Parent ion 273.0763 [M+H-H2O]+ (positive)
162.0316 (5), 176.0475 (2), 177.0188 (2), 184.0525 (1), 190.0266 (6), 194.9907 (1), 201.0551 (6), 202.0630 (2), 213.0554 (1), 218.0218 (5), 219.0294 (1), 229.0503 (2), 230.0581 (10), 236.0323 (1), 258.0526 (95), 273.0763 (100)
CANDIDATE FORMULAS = C15H14O6 (+1.9 ppm), C8H11F5N4O2 (-2.2 ppm), C9H15F4N2O2P (-3.9 ppm), C10H15ClF4N2O (-4.5 ppm); 24 CHNOPSFCl formulas within 5 ppm
FORMULA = C15H14O6
NEUTRAL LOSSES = CH3 (a methyl radical) to 258.0526
CLASS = Naphthopyrans / Naphthopyranones
NP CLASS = Polyketides; Naphthalenes; Naphthalenes and derivatives
GROUPS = ketone; phenol; alcohol; methoxy; benzene ring
SMILES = COc1cc(O)cc2cc3c(c(O)c12)C(=O)CC(C)(O)O3
NAME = O8-Demethylfonsecin B
MAIN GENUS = Aspergillus
INSTRUMENT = Orbitrap ID-X
COLLISION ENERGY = stepped or merged NCE 20/45/60
